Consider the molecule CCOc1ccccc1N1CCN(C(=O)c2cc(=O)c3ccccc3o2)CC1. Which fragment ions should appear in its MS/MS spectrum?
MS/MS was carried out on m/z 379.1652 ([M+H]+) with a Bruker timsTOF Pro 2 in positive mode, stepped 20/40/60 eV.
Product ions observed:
89.039   8 / 120.045   7 / 136.076   5 / 204.127   8 / 225.079   11
242.082   13 / 336.124   11 / 379.167   100
